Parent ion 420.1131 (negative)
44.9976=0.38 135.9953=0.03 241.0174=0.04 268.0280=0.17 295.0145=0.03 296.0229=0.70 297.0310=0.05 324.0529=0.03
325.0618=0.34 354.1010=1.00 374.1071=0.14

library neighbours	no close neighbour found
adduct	[M+HCOO]-
formula	C19H19ClFN3O2
fragments	374.1071 C19H18ClFN3O2-; 354.1010 C19H17ClN3O2-; 296.0229 C15H7ClN3O2-
neutral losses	CH2O2 (formic acid from the adduct) to 374.1071
rdbe	11
name	N-(2-chloro-6-fluorobenzyl)-6,7-diethoxyquinazolin-4-amine
smiles	O(CC)c1cc2c(NCc3c(F)cccc3Cl)ncnc2cc1OCC
instrument	Orbitrap ID-X, MSn scans merged into one pseudo-MS2
collision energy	stepped or merged NCE 15/20/40/60
